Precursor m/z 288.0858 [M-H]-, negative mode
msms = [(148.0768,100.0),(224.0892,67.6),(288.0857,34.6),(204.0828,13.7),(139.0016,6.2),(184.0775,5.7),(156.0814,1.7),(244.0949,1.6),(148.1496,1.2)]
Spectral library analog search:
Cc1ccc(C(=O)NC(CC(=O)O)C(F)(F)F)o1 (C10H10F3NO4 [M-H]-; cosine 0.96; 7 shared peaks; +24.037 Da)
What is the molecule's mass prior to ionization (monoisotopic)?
289.0926
Candidate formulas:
C8H20NO8P (+1.5 ppm), C13H14F3NO3 (+1.7 ppm), C8H15ClF3N5O (+4.7 ppm), C15H15NO5 (-6.7 ppm), C10H18F3NO3S (-9.9 ppm); 38 CHNOPSFCl formulas within 10 ppm
From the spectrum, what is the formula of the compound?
C13H14F3NO3
What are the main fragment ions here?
224.0892 C12H12F2NO-; 204.0828 C12H11FNO-; 148.0768 C9H10NO-; 139.0016 C4H2F3O2-
Which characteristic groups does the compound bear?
carboxylic acid; amide; benzene ring; trifluoromethyl
Compound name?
3-[(2,5-dimethylphenyl)formamido]-4,4,4-trifluorobutanoic acid
Structure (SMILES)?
Cc1ccc(C)c(C(=O)NC(CC(=O)O)C(F)(F)F)c1
Instrument:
Bruker timsTOF Pro 2
Collision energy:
20 eV
Collision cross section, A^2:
163.2
